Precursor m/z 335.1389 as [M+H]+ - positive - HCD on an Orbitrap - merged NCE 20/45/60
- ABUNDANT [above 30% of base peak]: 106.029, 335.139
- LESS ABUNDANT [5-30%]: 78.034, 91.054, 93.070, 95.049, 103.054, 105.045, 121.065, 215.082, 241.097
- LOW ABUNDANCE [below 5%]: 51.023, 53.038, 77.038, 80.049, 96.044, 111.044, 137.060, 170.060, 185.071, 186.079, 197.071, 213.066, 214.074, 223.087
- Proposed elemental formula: C20H18N2O3
- SMILES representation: O=C(Nc1cccc(OCCOc2ccccc2)c1)c1cccnc1
- Record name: N-[3-(2-phenoxyethoxy)phenyl]nicotinamide
